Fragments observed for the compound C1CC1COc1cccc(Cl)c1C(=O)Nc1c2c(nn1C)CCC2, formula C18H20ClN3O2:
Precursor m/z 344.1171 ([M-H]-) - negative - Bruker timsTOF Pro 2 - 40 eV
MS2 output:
|m/z|INTENSITY|label|
|:-:|:-:|:-:|
|126.9954|100.0|C6H4ClO-|
|181.0398|16.9||
|194.0593|3.4||
|211.0502|29.8||
|225.0632|7.3||
|226.0668|4.5||
|290.0688|2.8|C14H13ClN3O2-|
|344.1168|2.8|C18H19ClN3O2-|
CCS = 182.5
